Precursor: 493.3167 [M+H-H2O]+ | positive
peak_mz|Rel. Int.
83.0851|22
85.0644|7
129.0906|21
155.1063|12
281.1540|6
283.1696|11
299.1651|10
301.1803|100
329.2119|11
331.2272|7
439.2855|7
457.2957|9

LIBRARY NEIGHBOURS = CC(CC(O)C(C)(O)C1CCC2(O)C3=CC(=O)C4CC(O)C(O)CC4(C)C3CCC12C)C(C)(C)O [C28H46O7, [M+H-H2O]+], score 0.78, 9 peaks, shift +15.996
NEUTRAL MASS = 510.3193
FORMULA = C28H46O8
FRAGMENTS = 301.1803 C19H25O3+, 283.1696 C19H23O2+, 155.1063 C9H15O2+, 129.0906 C7H13O2+, 83.0851 C6H11+
CLASS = Steroids and steroid derivatives / Bile acids, alcohols and derivatives
NP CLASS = Terpenoids / Steroids / Ecdysteroids
SMILES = CC(CC(O)C(C)(O)C1CCC2(O)C3=CC(=O)C4CC(O)C(O)CC4(C)C3CCC12C)C(C)(O)CO
REPORTED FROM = Chenopodium quinoa
INSTRUMENT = Orbitrap ID-X
COLLISION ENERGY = NCE 30
